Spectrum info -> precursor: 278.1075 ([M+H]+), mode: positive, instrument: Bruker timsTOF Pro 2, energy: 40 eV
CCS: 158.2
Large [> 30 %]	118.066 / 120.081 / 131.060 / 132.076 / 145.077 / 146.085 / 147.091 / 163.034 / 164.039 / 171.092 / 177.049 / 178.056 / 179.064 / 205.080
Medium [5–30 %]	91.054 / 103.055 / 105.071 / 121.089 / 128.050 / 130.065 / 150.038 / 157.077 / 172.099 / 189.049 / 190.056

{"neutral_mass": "277.0997", "precursor_ion": "C12H16N5OS+", "fragments": "105.071 C8H9+; 103.055 C8H7+; 91.054 C7H7+", "formula": "C12H15N5OS", "rdbe": "8", "groups": "amide; thioether; benzene ring", "smiles": "Cc1cccc(C)c1-n1nnnc1SC(C)C(N)=O"}
